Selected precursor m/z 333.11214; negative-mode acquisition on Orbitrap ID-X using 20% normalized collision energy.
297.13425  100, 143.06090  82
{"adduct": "[M+Cl]-", "formula": "C16H18N4O2", "precursor_ion": "C16H18ClN4O2-", "fragments": "297.13425 C16H17N4O2-, 143.06090 C9H7N2-", "class": "Amino acids, peptides, and analogues", "smiles": "O=C(NCC(=O)N1CCCC1)Nc1ccc2cnccc2c1"}
